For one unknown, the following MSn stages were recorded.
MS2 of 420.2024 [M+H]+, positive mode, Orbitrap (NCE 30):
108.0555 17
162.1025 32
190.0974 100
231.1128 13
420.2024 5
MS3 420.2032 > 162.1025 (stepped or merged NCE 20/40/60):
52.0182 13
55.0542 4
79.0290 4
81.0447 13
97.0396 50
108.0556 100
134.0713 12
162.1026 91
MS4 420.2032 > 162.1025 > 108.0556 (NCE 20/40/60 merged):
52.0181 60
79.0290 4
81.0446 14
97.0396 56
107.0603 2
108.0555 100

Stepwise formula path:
C23H26N5O3+ -(C14H14N2O3)-> C9H12N3+ -(C4H6)-> C5H6N3+
1. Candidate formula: C23H25N5O3
2. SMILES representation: COc1cc(OC)cc(-c2cccc(NC(=O)C3CCN(c4cnccn4)CC3)n2)c1
